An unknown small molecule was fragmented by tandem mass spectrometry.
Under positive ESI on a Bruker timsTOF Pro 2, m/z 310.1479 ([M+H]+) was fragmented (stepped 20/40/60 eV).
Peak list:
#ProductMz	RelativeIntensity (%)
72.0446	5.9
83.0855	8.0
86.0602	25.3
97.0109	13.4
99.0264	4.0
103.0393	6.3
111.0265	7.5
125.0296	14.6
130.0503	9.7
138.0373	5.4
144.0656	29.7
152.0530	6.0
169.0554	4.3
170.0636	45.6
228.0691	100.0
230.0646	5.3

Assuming [M+H]+, what neutral mass results? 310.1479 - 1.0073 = 309.1406 Da.
At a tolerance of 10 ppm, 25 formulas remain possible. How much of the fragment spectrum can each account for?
C9H23N7OS2 +0.2 ppm, 79%
C16H23NO3S +2.5 ppm, 98%
C11H24ClN5OS +5.2 ppm, 80%
C10H24N5O2PS +5.8 ppm, 84%
Formula C16H23NO3S matches the most product ion signal (+2.5 ppm, 6 rings plus double bonds).
Formulas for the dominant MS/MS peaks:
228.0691 C10H14NO3S+, loss of C6H10
170.0636 C8H12NOS+, loss of C8H12O2
144.0656 C6H10NO3+, loss of C10H14S
125.0296 C6H7NS+, loss of C10H17O3
86.0602 C4H8NO+, loss of C12H16O2S
Give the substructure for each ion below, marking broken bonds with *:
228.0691 *OCC(=O)N1CCOC(c2cccs2)C1
170.0636 *N1CCOC(c2cccs2)C1
144.0656 *OCC(=O)N1CCOC(*)C1
86.0602 *C1CN(*)CCO1
So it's O=C(COC1CCCCC1)N1CCOC(c2cccs2)C1, which fits C16H23NO3S.
